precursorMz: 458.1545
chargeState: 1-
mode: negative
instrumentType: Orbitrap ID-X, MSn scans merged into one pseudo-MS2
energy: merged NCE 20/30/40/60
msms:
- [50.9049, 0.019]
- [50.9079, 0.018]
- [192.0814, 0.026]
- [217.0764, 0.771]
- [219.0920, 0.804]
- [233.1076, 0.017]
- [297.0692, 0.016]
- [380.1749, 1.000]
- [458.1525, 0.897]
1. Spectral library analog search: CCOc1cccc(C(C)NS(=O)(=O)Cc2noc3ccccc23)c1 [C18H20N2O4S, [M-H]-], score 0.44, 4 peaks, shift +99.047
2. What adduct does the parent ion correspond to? [M-H]-
3. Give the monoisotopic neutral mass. 459.1617
4. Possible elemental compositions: C11H26F4N7O6P (-0.1 ppm), C26H25N3O3S (+0.2 ppm), C19H19F6N7 (+2.5 ppm), C19H22FN9O2S (+3.6 ppm); 117 CHNOPSFCl formulas within 5 ppm
5. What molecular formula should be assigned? C26H25N3O3S
6. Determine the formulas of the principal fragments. 219.0920 C15H11N2-; 217.0764 C15H9N2-
7. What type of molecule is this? Quinolines and derivatives / Phenylquinolines
8. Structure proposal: CCC(NC(=O)c1c(NS(C)(=O)=O)c(-c2ccccc2)nc2ccccc12)c1ccccc1
9. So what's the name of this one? Pavinetant
